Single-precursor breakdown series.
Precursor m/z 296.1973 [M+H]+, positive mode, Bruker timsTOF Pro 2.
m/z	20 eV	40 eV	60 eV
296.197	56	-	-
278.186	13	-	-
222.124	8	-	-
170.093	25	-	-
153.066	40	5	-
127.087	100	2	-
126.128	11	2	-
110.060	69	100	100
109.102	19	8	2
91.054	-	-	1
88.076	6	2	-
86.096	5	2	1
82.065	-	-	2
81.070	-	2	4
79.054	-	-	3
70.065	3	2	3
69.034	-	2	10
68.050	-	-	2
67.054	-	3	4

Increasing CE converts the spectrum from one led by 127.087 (C6H11N2O+) to one led by 110.060 (C6H8NO+).
Q: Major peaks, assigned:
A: 278.186 C15H24N3O2+, 170.093 C7H12N3O2+, 153.066 C7H9N2O2+, 127.087 C6H11N2O+, 126.128 C8H16N+, 110.060 C6H8NO+, 109.102 C8H13+
Q: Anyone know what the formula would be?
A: C15H25N3O3
Q: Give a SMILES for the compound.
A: Cc1nc(CNC(=O)NC2CC(C)(C)OC2(C)C)oc1C
